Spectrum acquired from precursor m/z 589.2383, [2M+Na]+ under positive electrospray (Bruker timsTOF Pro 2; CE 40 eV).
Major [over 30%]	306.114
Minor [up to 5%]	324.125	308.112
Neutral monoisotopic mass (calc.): 283.1242. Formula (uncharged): C14H21NO3S. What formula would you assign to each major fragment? 306.114 C14H21NNaO3S+.
